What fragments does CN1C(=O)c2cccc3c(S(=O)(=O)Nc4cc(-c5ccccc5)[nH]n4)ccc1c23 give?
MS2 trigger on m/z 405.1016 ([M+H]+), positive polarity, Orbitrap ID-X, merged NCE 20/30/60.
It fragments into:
dominant (over 30%)	183.0679, 184.0757
intermediate (5 to 30%)	405.1017, 182.0601, 158.0712, 103.0542, 154.0651, 198.0549, 341.1395, 159.0790, 339.1239, 130.0651
minor (up to 5%)	200.0707, 169.0523, 166.0652, 236.0819, 155.0489
